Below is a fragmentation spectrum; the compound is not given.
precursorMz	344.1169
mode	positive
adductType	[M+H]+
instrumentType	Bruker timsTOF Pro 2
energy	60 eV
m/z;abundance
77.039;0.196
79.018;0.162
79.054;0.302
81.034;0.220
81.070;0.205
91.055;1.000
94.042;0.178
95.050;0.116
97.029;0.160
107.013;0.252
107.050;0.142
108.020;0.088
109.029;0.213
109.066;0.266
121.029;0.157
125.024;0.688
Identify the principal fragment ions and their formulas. 109.066 C7H9O+, 91.055 C7H7+, 81.034 C5H5O+, 79.018 C5H3O+, 77.039 C6H5+
Notable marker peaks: 77.039 = phenyl
Deduce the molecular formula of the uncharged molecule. C15H21NO6S
Ring/double-bond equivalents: 6
Which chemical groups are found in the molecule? carboxylic acid, sulfonamide, benzene ring, pyrrolidine
2D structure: CCOc1ccc(S(=O)(=O)N2CCC(C(=O)O)C2)cc1OCC
